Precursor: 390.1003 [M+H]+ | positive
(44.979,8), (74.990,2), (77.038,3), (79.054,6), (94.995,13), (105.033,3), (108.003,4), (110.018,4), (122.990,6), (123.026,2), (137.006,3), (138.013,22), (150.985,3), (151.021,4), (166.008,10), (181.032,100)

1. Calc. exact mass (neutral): 389.0933
2. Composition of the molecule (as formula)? C19H19NO6S
3. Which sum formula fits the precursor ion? C19H20NO6S+
4. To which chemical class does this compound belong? Anilides
5. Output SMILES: COC(=O)c1ccc(C(=O)OC)c(NC(=O)c2ccc(SC)cc2OC)c1
6. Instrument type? Orbitrap ID-X, MSn scans merged into one pseudo-MS2
7. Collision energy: merged NCE 15/20/40/60
